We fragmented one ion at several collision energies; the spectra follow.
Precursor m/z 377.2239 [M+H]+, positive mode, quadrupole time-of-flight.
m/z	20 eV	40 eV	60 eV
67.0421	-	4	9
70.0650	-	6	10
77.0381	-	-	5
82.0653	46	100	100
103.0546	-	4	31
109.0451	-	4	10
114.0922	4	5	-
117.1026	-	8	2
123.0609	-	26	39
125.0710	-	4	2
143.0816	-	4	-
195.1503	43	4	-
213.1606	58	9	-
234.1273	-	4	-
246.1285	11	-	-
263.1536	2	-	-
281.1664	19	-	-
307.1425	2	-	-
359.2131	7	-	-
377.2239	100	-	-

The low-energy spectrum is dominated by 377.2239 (C21H30FN2O3+), the high-energy spectrum by 82.0653 (C5H8N+).
fragments: 281.1664 C15H22FN2O2+; 246.1285 C15H17FNO+; 213.1606 C11H21N2O2+; 123.0609 C8H8F+; 109.0451 C7H6F+; 103.0546 C8H7+; 82.0653 C5H8N+
formula: C21H29FN2O3
smiles: CC(CC(=O)N1CCC(O)(CNC(=O)CC2(C)CC2)C1)c1cccc(F)c1
